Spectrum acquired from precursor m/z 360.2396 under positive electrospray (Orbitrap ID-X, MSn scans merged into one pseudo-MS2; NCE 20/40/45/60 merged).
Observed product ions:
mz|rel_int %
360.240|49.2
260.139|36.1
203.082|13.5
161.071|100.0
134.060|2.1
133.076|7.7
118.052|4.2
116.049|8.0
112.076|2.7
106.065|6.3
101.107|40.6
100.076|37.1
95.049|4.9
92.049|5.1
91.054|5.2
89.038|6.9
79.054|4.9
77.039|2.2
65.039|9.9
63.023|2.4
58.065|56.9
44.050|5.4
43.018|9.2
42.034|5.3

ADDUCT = [M+H]+
FORMULA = C19H29N5O2
SMILES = c1(=O)[nH]c(C)c(CCC(=O)NCC(C)N2CCN(C)CC2)c(C)c1C#N
